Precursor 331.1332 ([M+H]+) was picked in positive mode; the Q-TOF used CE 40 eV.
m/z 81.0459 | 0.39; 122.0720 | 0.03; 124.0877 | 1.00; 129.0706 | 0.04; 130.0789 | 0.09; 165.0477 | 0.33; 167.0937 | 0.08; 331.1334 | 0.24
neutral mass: 330.1247
formula: C17H19ClN4O
fragments: 165.0477 C10H10Cl+; 130.0789 C10H10+; 129.0706 C10H9+; 124.0877 C6H10N3+; 81.0459 C4H5N2+
smiles: O=C(NC1CCCc2ccc(Cl)cc21)N1CCn2cncc2C1
